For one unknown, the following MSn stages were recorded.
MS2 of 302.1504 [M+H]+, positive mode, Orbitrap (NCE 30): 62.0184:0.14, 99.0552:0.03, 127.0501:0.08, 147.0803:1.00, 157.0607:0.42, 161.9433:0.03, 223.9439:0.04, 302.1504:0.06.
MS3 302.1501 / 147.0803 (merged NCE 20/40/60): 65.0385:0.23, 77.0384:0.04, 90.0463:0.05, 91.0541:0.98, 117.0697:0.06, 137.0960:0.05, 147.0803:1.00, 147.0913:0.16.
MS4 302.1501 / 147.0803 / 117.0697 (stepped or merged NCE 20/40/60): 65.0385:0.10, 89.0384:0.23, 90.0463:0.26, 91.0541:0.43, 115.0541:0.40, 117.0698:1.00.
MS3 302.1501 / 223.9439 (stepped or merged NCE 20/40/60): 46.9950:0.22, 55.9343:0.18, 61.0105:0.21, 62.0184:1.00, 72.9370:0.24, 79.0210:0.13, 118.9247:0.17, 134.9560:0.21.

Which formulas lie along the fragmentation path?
C16H20N3O3+, minus C6H9N3O2 gives C10H11O+, minus CH2O gives C9H9+
Which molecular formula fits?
C16H19N3O3
SMILES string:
CCCc1ccc(C(=O)N2CC(N3C(=O)CNC3=O)C2)cc1
